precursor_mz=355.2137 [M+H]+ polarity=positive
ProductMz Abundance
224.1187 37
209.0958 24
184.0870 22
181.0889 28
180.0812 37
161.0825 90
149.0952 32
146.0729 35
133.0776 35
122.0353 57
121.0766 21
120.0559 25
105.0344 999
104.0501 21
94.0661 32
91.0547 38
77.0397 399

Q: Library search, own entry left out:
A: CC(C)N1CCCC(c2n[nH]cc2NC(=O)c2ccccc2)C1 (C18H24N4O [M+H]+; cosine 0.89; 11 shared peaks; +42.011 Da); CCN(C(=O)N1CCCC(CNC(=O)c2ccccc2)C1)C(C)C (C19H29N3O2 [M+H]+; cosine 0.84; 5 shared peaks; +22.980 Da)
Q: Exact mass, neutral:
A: 354.2056
Q: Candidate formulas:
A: C17H35FO2S2 (+0.5 ppm), C20H26N4O2 (+2.4 ppm), C10H27FN10OS (-2.8 ppm), C16H32ClFN2O3 (-6.0 ppm); 38 CHNOPSFCl formulas within 10 ppm
Q: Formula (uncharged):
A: C20H26N4O2
Q: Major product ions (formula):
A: 161.0825 C8H9N4+, 105.0344 C7H5O+, 77.0397 C6H5+
Q: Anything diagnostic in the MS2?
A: 105.0344 = benzoyl; 77.0397 = phenyl
Q: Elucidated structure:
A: CC(C)(C)C(=O)N1CCCC(c2n[nH]cc2NC(=O)c2ccccc2)C1
Q: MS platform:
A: Bruker timsTOF Pro 2
Q: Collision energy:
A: 60 eV
Q: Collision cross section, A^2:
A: 186.7
